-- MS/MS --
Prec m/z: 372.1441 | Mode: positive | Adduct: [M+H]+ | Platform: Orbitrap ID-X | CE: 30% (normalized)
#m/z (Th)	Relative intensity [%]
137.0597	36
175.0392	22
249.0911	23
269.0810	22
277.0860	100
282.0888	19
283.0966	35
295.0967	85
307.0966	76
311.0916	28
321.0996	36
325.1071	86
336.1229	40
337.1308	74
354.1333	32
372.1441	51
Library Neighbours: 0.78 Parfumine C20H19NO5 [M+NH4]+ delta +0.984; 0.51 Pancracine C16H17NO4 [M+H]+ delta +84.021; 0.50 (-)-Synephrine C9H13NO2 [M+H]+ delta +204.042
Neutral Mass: 371.1369
Formula: C20H21NO6
Fragments: 337.1308 C20H19NO4+; 325.1071 C19H17O5+; 307.0966 C19H15O4+; 295.0967 C18H15O4+; 277.0860 C18H13O3+
Np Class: Alkaloids; Tyrosine alkaloids; Isoquinoline alkaloids
Smiles: COc1cc2c(cc1O)C1(Cc3ccc4c(c3C1O)OCO4)[N+](C)([O-])CC2
Name: Fumaritine N-oxide
